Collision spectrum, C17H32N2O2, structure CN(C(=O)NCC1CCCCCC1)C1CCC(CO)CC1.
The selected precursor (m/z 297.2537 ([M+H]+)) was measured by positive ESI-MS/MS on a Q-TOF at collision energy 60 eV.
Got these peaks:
strong (>30%): 95.0859 [C7H11+]
medium (5-30%): 67.0544 [C5H7+] 69.0707 [C5H9+] 77.0387 79.0547 [C6H7+] 91.0542 [C7H7+] 93.0703 [C7H9+]
weak (<5%): 80.0627 [C6H8+]
CCS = 180.2
